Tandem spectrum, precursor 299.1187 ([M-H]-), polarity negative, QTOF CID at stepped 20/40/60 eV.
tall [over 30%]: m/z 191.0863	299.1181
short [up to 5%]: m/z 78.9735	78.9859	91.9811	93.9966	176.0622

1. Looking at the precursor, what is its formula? C12H19N4O3S-
2. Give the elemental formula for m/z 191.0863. C7H15N2O2S-
3. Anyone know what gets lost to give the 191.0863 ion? C5H4N2O
4. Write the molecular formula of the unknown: C12H20N4O3S
5. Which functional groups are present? amide; sulfonamide; piperidine; pyrazole
6. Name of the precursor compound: N-({1-[2-(1H-pyrazol-1-yl)acetyl]piperidin-3-yl}methyl)methanesulfonamide
7. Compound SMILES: CS(=O)(=O)NCC1CCCN(C(=O)Cn2cccn2)C1
